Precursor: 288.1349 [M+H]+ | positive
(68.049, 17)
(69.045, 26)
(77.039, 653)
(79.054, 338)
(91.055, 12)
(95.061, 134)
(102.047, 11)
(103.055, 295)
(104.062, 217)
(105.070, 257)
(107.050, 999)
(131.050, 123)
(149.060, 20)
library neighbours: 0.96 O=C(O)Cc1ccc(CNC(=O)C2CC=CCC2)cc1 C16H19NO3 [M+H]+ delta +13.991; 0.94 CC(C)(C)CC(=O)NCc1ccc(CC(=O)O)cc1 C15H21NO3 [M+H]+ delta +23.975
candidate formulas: C9H23Cl2N5O (-1.2 ppm), C12H18FN3O4 (-1.8 ppm), C15H17N3O3 (+2.2 ppm), C10H23F2N3S2 (-8.8 ppm), C12H21N3O3S (-9.5 ppm); 28 CHNOPSFCl formulas within 10 ppm
formula: C15H17N3O3
precursor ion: C15H18N3O3+
diagnostic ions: 77.039 = phenyl
smiles: CC(C(=O)NCc1ccc(CC(=O)O)cc1)n1cccn1
instrument: Bruker timsTOF Pro 2
collision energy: 60 eV
ccs: 162.3
